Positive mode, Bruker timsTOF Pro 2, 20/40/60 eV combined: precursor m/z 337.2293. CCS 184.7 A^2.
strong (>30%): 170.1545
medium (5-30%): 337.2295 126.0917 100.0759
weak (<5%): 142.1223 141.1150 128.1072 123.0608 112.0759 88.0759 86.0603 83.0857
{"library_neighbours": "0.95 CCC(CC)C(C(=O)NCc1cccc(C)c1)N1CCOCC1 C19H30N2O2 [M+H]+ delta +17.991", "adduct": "[M+H]+", "formula": "C19H29FN2O2", "diagnostic_ions": "100.0759 = methylene-morpholinium", "rdbe": "6", "smiles": "CCC(CC)C(C(=O)NCc1ccc(F)c(C)c1)N1CCOCC1", "name": "3-ethyl-N-[(4-fluoro-3-methylphenyl)methyl]-2-(morpholin-4-yl)pentanamide"}
